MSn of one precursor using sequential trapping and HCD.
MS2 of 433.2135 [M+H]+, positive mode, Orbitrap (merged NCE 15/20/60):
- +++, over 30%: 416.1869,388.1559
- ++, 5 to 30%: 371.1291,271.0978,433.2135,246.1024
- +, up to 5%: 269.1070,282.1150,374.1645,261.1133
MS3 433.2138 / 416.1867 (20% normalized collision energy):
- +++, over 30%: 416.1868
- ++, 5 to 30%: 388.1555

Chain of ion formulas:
C27H25N6+, minus H3N gives C27H22N5+
Which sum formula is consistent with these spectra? C27H24N6
Compound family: Organoheterocyclic compounds > Pyridines and derivatives > Phenylpyridines
Q: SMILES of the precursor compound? Nc1ncccc1-c1nc2ccc(-c3ccccc3)nc2n1-c1ccc(C2(N)CCC2)cc1
What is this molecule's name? miransertib
